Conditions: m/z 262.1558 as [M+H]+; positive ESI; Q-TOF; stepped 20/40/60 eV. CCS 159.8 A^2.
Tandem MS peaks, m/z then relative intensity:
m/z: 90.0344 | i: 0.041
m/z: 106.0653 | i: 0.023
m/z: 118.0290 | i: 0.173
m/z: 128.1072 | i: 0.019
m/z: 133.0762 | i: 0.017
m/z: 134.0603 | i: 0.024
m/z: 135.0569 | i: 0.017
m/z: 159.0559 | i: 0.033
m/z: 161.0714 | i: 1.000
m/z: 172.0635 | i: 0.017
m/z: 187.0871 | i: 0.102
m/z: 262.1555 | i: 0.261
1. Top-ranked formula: C14H19N3O2
2. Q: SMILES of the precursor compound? c1cnc(N2CCN(CCCO)CC2)c2ccoc12
